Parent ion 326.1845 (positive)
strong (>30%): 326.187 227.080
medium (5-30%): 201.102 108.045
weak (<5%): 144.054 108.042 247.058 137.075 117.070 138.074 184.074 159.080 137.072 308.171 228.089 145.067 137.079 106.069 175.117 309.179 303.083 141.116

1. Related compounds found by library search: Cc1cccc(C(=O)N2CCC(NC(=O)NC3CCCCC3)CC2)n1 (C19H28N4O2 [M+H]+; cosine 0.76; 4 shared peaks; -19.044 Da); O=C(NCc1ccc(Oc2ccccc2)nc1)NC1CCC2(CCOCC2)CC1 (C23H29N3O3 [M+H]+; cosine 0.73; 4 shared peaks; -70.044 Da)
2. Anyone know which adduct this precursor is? [M+Na]+
3. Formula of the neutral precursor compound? C17H25N3O2
4. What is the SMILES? CC(=O)Nc1cccc(C(C)NC(=O)NC2CCCCC2)c1
5. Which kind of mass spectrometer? Bruker timsTOF Pro 2
6. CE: 40 eV
7. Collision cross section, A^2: 183.3
